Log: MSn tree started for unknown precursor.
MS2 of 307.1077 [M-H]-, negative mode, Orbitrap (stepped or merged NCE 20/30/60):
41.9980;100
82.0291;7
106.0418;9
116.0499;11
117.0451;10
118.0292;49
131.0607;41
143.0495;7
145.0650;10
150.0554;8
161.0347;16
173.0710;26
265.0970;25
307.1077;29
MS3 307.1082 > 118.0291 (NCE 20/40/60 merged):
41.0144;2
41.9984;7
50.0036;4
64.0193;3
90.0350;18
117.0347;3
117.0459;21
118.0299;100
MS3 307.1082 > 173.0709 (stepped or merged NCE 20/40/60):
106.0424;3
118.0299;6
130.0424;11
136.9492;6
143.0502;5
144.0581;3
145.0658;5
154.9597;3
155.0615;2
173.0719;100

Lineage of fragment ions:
C18H15N2O3- -(C11H11NO2)-> C7H4NO-
C18H15N2O3- -(C8H6O2)-> C10H9N2O-
Deduce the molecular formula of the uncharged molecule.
C18H16N2O3
Give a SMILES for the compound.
C#CCOc1ccccc1C=NNC(=O)C(O)c1ccccc1
